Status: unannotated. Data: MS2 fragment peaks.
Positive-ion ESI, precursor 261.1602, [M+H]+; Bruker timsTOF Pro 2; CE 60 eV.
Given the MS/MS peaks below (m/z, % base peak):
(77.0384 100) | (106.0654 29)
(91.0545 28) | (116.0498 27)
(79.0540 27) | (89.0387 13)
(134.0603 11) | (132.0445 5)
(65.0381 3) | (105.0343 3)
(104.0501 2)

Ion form [M+H]+; neutral M computed as 261.1602 - 1.0073 = 260.1529.
The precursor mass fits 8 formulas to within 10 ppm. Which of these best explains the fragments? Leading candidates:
C8H20N8S -0.9 ppm, 64%
C15H20N2O2 +1.7 ppm, 86%
C10H21ClN6 +5.0 ppm, 1%
C8H17FN8O +7.6 ppm, 76%
The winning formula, C15H20N2O2, shows a +1.7 ppm deviation and RDBE 7.
Going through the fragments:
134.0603 C8H8NO+, loss of C7H13NO
132.0445 C8H6NO+, loss of C7H15NO
116.0498 C8H6N+, loss of C7H15NO2
106.0654 C7H8N+, loss of C8H13NO2
91.0545 C7H7+, loss of C8H14N2O2
89.0387 C7H5+, loss of C8H16N2O2
79.0540 C6H7+, loss of C9H14N2O2
77.0384 C6H5+, loss of C9H16N2O2; phenyl
65.0381 C5H5+, loss of C10H16N2O2
Parts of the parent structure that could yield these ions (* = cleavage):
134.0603 *C(=O)c1ccccc1NC
132.0445 *C(=O)c1ccccc1NC
106.0654 *c1ccccc1NC
79.0540 *c1ccccc1*
The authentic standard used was rac-2-[(4aR,7aS)-octahydrocyclopenta[b][1,4]oxazine-4-carbonyl]-N-methylaniline, C15H20N2O2, SMILES CNc1ccccc1C(=O)N1CCOC2CCCC21.
